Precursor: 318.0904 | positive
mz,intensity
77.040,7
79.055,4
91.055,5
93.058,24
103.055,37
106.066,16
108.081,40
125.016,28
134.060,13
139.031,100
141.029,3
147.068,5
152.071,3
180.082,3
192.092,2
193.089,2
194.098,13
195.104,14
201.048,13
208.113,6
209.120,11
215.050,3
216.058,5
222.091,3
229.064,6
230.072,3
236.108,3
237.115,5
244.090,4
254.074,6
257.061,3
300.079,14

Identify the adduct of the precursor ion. [M+H]+
So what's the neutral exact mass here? 317.0819
Which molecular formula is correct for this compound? C17H16ClNO3
Fragment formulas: 139.031 C8H8Cl+; 125.016 C7H6Cl+; 108.081 C7H10N+; 103.055 C8H7+; 93.058 C6H7N+
What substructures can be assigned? carboxylic acid; amide; benzene ring; aryl chloride
Annotated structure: Cc1ccc(C(=O)O)cc1NC(=O)CCc1cccc(Cl)c1
Instrument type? Bruker timsTOF Pro 2
Collision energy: 40 eV
CCS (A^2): 174.4
